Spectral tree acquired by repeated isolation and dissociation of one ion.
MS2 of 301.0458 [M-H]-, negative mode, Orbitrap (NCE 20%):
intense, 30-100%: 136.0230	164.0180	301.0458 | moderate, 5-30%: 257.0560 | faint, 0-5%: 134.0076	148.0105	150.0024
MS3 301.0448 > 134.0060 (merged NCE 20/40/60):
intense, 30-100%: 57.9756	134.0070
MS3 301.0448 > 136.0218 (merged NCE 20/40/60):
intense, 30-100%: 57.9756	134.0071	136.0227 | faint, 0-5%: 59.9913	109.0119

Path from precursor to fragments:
C15H10FN2O2S- -(C8H6FNO2)-> C7H4NS-
C15H10FN2O2S- -(C8H4FNO2)-> C7H6NS-
FORMULA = C15H11FN2O2S
SMILES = n1(CC(=O)Nc2cccc(F)c2)c(=O)sc2ccccc21
